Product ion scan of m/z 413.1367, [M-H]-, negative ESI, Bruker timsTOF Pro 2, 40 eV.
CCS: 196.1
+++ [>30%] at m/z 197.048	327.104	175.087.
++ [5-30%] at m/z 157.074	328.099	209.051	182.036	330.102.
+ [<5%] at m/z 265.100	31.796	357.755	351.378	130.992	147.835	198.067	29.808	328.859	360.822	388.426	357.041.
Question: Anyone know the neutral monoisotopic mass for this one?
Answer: 414.1459
Question: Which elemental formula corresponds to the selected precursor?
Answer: C21H22ClN4O3-
Question: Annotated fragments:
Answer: 327.104 C17H16ClN4O-, 197.048 C9H10ClN2O-, 175.087 C10H11N2O-
Question: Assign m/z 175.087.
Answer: C10H11N2O-
Question: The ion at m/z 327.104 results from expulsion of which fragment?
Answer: C4H6O2
Question: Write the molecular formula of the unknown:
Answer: C21H23ClN4O3
Question: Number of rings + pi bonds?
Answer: 12
Question: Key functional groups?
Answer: amide; lactam; aniline nitrogen; benzene ring; aryl chloride
Question: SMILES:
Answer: CCNC(=O)c1ccc(Cl)cc1NCC(=O)N1c2ccccc2NC(=O)CC1C
